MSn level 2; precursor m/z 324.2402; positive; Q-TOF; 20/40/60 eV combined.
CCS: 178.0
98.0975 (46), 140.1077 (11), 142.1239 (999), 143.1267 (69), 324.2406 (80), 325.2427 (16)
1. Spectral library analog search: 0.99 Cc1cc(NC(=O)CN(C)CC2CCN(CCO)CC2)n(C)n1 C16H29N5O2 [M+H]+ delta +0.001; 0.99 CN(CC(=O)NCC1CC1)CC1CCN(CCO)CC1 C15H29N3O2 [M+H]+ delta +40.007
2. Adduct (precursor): [M+H]+
3. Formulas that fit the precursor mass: C16H29N5O2 (+2.5 ppm), C15H33NO6 (+6.6 ppm), C13H33N5O2S (-8.0 ppm), C21H29N3 (-10.0 ppm); 9 CHNOPSFCl formulas within 10 ppm
4. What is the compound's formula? C16H29N5O2
5. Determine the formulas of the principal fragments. 142.1239 C8H16NO+, 98.0975 C6H12N+
6. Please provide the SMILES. Cc1n[nH]c(C)c1NC(=O)CN(C)CC1CCN(CCO)CC1
